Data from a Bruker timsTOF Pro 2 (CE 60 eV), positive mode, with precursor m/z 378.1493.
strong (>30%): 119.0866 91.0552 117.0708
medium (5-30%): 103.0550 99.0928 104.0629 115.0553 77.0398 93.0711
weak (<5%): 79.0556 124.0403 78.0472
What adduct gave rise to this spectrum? [M+H]+. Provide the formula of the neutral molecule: C18H23N3O4S. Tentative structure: Cc1ccc(CCN2CCN(S(=O)(=O)c3ccc(C(N)=O)o3)CC2)cc1.
